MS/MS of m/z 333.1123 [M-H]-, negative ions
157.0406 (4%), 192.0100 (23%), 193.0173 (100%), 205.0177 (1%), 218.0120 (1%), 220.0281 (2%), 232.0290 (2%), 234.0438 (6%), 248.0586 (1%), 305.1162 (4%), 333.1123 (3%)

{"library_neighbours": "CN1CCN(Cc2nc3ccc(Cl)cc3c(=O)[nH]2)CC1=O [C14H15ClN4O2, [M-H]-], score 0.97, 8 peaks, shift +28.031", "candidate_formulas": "C16H19ClN4O2 (-0.2 ppm), C10H19F4N4O2P (+4.2 ppm), C12H12F2N10 (-5.6 ppm), C9H24ClN4O5P (+6.9 ppm); 76 CHNOPSFCl formulas within 10 ppm", "formula": "C16H19ClN4O2", "fragments": "234.0438 C11H9ClN3O-; 193.0173 C9H6ClN2O-; 157.0406 C9H5N2O-", "groups": "lactam, tertiary amine, benzene ring, piperazine, pyrimidine, aryl chloride", "smiles": "CC(C)N1CCN(Cc2nc3ccc(Cl)cc3c(=O)[nH]2)CC1=O", "instrument": "Bruker timsTOF Pro 2", "collision_energy": "40 eV", "ccs": "182.8"}
